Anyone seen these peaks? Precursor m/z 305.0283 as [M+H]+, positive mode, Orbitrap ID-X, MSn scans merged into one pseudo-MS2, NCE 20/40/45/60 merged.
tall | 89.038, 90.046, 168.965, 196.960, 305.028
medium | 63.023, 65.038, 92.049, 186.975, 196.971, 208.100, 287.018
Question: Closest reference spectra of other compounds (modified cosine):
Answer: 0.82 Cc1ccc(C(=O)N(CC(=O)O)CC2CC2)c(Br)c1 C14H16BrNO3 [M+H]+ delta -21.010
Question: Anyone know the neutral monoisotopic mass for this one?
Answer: 304.0211
Question: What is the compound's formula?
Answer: C14H13BrN2O
Question: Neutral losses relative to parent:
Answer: H2O (water) to 287.018
Question: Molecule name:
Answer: 3-bromo-4-methyl-N-(3-pyridinylmethyl)benzamide
Question: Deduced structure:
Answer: Cc1ccc(C(=O)NCc2cccnc2)cc1Br
